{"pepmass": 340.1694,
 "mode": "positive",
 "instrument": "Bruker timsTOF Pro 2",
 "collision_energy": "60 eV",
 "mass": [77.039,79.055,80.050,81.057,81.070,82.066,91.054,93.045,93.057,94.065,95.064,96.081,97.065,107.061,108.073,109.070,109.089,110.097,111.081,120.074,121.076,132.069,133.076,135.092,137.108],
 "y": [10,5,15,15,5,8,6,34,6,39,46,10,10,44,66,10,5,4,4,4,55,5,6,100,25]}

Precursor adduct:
[M+H]+
Best-fit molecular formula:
C16H25N3O3S
Elucidated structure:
Cn1nc2c(c1S(=O)(=O)N1CC3(C)COCC3(C)C1)CCCC2
